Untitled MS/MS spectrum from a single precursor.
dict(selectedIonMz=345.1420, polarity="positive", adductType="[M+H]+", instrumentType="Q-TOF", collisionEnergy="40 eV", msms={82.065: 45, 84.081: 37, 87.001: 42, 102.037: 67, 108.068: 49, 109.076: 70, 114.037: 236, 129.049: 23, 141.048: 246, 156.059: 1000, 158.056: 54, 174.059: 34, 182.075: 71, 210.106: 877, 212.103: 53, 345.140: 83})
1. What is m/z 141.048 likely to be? C6H9N2S+
2. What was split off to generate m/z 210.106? C4H9NO2S
3. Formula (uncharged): C14H24N4O2S2
4. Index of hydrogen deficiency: 5
5. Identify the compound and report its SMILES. CC(C)c1nsc(N2CCC(NC3CCS(=O)(=O)C3)CC2)n1
